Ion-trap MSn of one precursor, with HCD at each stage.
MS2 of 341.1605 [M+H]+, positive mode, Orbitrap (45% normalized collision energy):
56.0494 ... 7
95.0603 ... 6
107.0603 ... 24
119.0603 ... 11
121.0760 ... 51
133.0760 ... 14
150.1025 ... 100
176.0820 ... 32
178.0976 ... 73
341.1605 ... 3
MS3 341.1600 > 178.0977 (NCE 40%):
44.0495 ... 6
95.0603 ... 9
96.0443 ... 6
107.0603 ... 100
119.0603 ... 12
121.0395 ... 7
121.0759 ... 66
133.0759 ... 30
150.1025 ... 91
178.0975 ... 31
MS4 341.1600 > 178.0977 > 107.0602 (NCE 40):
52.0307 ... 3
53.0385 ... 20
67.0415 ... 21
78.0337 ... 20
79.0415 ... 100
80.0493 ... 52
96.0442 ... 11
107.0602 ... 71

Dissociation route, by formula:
C18H21N4O3+ -(C9H9NO2)-> C9H12N3O+ -(C3H5NO)-> C6H7N2+
- What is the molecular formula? C18H20N4O3
- Enter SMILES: CCOc1ccc(NC(=O)N2CCN(c3cccnc3)C(=O)C2)cc1
